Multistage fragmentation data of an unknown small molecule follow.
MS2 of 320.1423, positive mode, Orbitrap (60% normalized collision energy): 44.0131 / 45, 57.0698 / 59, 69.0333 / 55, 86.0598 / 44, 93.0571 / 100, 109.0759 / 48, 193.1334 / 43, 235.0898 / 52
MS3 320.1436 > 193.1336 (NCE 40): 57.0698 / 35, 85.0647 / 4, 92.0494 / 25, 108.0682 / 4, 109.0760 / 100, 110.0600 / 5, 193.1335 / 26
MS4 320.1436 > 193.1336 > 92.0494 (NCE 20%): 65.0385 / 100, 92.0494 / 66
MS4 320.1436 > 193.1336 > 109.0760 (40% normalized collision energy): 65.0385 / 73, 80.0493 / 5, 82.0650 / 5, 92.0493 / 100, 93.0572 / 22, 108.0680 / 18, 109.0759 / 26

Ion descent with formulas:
C16H22N3O2S+ -(C5H5NOS)-> C11H17N2O+ -(C5H11NO)-> C6H6N+
C16H22N3O2S+ -(C5H5NOS)-> C11H17N2O+ -(C5H8O)-> C6H9N2+
ADDUCT: [M+H]+
FORMULA: C16H21N3O2S
SMILES: CC(C)CC(=O)Nc1ccc(NC(=S)NC(=O)C2CC2)cc1
